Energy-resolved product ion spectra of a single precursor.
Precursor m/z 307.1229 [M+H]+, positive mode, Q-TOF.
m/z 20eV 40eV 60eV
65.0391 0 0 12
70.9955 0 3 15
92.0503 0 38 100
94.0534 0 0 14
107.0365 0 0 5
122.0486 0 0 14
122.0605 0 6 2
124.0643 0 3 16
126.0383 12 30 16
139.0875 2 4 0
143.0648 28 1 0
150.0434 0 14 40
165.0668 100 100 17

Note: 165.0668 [C8H9N2O2+] is the top peak at low CE, replaced by 92.0503 [C6H6N+] once the energy is high.
Q: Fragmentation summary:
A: 165.0668 C8H9N2O2+; 150.0434 C7H6N2O2+; 143.0648 C6H11N2S+; 126.0383 C6H8NS+; 124.0643 C6H8N2O+; 122.0486 C6H6N2O+; 94.0534 C5H6N2+; 92.0503 C6H6N+
Q: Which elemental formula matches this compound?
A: C14H18N4O2S
Q: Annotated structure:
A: CCc1nc(CNC(=O)Nc2nc(C)ccc2OC)cs1
